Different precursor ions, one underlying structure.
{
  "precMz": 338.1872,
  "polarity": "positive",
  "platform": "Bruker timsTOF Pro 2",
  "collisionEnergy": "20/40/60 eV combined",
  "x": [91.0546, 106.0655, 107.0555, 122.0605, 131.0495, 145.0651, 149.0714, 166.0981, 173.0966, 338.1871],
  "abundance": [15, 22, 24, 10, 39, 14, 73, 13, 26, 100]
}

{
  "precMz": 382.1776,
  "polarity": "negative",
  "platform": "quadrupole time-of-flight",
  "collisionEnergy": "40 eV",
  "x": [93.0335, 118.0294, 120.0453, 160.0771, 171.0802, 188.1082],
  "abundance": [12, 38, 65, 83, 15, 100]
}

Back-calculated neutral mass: 337.1799 from 338.1872 as [M+H]+; 337.1794 from 382.1776 as [M+HCOO]-.
Formula	C20H23N3O2
Fragments	from the [M+H]+ precursor, 173.0966 C12H13O+; 149.0714 C8H9N2O+; 131.0495 C9H7O+; 106.0655 C7H8N+; 91.0546 C7H7+
Smiles	CC(NC(=O)NC1CC2(CCC2)Oc2ccccc21)c1cccnc1
